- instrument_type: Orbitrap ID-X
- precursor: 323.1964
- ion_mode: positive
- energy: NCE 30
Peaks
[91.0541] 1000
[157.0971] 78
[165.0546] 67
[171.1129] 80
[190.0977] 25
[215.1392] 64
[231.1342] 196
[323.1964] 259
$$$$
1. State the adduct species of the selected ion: [M+H]+
2. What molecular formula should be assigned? C17H26N2O4
3. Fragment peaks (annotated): 231.1342 C10H19N2O4+; 171.1129 C8H15N2O2+; 91.0541 C7H7+
4. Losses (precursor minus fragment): C7H8 (toluene) to 231.1342
5. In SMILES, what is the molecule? CCOC(=O)N1CCN(CC(O)COCc2ccccc2)CC1
